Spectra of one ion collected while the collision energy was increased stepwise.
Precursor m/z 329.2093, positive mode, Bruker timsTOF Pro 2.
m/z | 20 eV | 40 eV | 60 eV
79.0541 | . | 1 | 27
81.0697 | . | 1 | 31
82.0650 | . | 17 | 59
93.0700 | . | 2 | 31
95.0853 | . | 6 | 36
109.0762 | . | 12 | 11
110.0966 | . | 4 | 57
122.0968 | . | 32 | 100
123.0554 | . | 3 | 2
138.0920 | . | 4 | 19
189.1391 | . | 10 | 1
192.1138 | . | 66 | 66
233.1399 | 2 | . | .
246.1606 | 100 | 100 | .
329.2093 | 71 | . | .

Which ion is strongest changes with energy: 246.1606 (C14H20N3O+) at the low end, 122.0968 (C8H12N+) at the high end.
Q: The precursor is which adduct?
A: [M+H]+
Q: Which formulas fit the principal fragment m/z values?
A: 246.1606 C14H20N3O+, 192.1138 C10H14N3O+, 189.1391 C12H17N2+, 122.0968 C8H12N+, 110.0966 C7H12N+, 109.0762 C6H9N2+, 95.0853 C7H11+, 93.0700 C7H9+
Q: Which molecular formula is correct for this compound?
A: C17H24N6O
Q: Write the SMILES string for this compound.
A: Cn1ncnc1CN1CC2CCCC2(c2nc(CC3CC3)no2)C1
